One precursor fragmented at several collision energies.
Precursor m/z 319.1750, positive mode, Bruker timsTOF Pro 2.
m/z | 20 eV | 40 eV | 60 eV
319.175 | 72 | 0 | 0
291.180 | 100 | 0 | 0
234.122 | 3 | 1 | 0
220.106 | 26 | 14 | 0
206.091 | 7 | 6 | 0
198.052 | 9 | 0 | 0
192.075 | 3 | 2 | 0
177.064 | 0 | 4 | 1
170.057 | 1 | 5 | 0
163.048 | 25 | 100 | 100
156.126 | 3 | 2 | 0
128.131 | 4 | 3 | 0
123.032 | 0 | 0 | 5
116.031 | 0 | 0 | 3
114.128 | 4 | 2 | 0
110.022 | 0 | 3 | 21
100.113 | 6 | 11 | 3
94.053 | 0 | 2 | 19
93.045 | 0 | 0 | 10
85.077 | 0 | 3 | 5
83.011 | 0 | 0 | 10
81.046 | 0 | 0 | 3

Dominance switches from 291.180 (C13H22F3N4+) to 163.048 (C6H6F3N2+) across the collision energy range.
Q: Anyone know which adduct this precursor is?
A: [M+H]+
Q: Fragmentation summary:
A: 291.180 C13H22F3N4+, 220.106 C9H13F3N3+, 163.048 C6H6F3N2+, 100.113 C6H14N+, 83.011 C2H2F3+
Q: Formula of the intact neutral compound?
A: C14H21F3N4O
Q: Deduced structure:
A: CC(C)CN1CCN(Cc2ccn(CC(F)(F)F)n2)CC1=O
